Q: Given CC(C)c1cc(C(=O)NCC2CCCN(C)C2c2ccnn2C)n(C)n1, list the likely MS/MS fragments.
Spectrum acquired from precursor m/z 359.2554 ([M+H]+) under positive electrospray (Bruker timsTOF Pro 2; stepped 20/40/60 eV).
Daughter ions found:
359.256:66[C19H31N6O+] 328.214:44[C18H26N5O+] 192.150:21[C11H18N3+] 180.150:13[C10H18N3+] 180.113:7[C9H14N3O+] 151.087:100[C8H11N2O+] 149.108:13[C9H13N2+] 135.092:9[C8H11N2+] 110.097:63[C7H12N+] 108.072:7 97.089:7[C6H11N+] 95.061:15[C5H7N2+]
CCS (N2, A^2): 197.7
